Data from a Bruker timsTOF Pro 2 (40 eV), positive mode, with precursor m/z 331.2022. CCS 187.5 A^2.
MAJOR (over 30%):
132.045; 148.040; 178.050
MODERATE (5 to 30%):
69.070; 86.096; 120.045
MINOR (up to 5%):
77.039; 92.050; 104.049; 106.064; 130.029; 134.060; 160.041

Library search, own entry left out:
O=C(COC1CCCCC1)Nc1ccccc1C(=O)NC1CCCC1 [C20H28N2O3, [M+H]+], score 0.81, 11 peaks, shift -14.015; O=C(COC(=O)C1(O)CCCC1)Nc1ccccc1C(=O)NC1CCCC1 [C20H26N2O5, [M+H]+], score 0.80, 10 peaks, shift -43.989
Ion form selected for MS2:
[M+H]+
Exact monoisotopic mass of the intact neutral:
330.1943
Possible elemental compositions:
C19H26N2O3 (+1.8 ppm), C9H24F2N8O3 (+3.0 ppm), C16H30ClF3O (+3.6 ppm), C16H30N2O3S (-8.5 ppm), C15H22N8O (+9.9 ppm); 26 CHNOPSFCl formulas within 10 ppm
MolecularFormula:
C19H26N2O3
Write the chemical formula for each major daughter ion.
178.050 C9H8NO3+; 148.040 C8H6NO2+; 132.045 C8H6NO+
Deduced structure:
O=C(COC1CCCC1)Nc1ccccc1C(=O)NC1CCCC1
